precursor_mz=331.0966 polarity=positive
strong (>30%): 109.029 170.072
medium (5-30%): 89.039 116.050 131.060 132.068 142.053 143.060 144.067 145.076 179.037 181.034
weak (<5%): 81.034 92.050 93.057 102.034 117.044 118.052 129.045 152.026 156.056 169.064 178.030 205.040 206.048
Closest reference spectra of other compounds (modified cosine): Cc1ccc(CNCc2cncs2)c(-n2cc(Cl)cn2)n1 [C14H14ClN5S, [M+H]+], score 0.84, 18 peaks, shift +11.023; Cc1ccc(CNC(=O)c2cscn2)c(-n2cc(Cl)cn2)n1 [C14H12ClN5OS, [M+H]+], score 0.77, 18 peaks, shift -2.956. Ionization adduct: [M+H]+. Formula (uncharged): C16H15ClN4O2. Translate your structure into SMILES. N(Cc1ccc(C)nc1-n1cc(Cl)cn1)C(=O)c1ccoc1C. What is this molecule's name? N-{[2-(4-chloro-1H-pyrazol-1-yl)-6-methylpyridin-3-yl]methyl}-2-methylfuran-3-carboxamide. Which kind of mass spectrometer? Bruker timsTOF Pro 2. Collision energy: 60 eV. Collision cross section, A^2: 176.8.
